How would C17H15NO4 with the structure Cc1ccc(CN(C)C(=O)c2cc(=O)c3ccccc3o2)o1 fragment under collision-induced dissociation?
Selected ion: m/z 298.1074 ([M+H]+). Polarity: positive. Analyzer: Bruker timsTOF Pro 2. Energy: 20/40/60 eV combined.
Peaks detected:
BIG PEAKS (above 30% of base peak): [95.050 [C6H7O+] / 147.045 [C9H7O2+] / 204.066 [C11H10NO3+] / 298.108 [C17H16NO4+]]
MID-SIZE PEAKS (5-30%): [77.039 [C6H5+] / 91.055 / 121.029 [C7H5O2+] / 124.076 [C7H10NO+] / 216.066 [C12H10NO3+] / 227.071]
SMALL PEAKS (below 5%): [241.086]
CCS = 165.8
